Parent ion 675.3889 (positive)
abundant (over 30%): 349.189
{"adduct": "[2M+Na]+", "formula": "C20H26N2O2", "precursor_ion": "C40H52N4NaO4+", "rdbe": "9", "instrument": "Bruker timsTOF Pro 2", "collision_energy": "40 eV", "ccs": "259.0"}
